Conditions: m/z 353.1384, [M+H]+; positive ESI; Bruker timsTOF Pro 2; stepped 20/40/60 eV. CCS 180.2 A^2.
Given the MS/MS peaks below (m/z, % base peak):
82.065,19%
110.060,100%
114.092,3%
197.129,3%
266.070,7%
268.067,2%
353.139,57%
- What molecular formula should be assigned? C16H21ClN4O3
- Proposed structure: O=C(NC1CC(=O)N(CCN2CCOCC2)C1)c1ccc(Cl)cn1
